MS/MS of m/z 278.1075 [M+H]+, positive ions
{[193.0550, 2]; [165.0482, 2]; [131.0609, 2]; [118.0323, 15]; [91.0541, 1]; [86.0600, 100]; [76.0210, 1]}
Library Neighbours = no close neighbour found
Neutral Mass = 277.0997
Formula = C12H15N5OS
Groups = amide; thioether; benzene ring
Name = N-(2-{[1-(4-methylphenyl)-1H-1,2,3,4-tetrazol-5-yl]sulfanyl}ethyl)acetamide
Smiles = CC(=O)NCCSc1nnnn1-c1ccc(C)cc1
Instrument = Bruker timsTOF Pro 2
Collision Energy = stepped 20/40/60 eV
Ccs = 160.6
